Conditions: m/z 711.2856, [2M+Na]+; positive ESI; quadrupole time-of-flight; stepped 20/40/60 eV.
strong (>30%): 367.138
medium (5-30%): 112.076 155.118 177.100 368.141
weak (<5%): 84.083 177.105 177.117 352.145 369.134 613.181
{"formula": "C17H20N4O4", "precursor_ion": "C34H40N8NaO8+", "fragments": "177.100 C8H14N2NaO+, 155.118 C8H15N2O+, 112.076 C6H10NO+", "smiles": "CN(CCN1CCCC1=O)Cc1nc(-c2ccc3c(c2)OCO3)no1", "name": "1-[2-({[3-(1,3-dioxaindan-5-yl)-1,2,4-oxadiazol-5-yl]methyl}(methyl)amino)ethyl]pyrrolidin-2-one"}
